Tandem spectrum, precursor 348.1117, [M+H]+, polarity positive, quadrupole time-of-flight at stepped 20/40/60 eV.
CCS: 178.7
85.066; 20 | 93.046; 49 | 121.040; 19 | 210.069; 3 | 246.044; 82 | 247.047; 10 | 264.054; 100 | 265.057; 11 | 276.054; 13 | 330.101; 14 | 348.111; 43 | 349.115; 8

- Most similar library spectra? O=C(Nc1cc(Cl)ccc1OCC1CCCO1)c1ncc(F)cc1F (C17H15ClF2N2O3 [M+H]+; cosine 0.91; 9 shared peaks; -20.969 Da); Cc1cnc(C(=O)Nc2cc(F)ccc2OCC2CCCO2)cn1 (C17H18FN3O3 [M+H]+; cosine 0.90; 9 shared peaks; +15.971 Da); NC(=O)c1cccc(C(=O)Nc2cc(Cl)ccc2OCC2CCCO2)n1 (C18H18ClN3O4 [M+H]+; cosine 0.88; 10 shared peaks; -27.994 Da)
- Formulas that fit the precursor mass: C11H22FNO8S (-1.7 ppm), C17H18ClN3O3 (+2.2 ppm), C10H12F3N9O2 (-6.3 ppm); 83 CHNOPSFCl formulas within 10 ppm
- Composition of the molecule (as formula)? C17H18ClN3O3
- Which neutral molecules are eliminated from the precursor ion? H2O (water) to 330.101
- Canonical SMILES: Cc1cnc(C(=O)Nc2cc(Cl)ccc2OCC2CCOC2)cn1
